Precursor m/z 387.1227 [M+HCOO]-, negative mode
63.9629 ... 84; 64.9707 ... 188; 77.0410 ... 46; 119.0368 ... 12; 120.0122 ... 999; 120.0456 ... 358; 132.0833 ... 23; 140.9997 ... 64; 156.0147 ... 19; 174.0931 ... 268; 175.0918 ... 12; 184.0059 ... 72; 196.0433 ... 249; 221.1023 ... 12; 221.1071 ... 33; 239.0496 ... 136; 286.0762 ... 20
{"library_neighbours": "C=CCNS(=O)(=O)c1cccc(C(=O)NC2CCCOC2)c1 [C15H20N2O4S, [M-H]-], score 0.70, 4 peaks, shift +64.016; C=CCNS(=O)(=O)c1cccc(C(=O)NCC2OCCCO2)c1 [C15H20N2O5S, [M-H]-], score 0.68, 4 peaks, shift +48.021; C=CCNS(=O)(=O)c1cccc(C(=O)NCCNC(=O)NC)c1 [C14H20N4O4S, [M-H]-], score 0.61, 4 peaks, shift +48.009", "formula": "C15H22N2O5S", "precursor_ion": "C16H23N2O7S-", "groups": "amide, alcohol, sulfonamide, benzene ring", "smiles": "C=CCNS(=O)(=O)c1cccc(C(=O)NCC(C)(CO)CO)c1", "instrument": "Bruker timsTOF Pro 2", "collision_energy": "60 eV", "ccs": "184.9"}
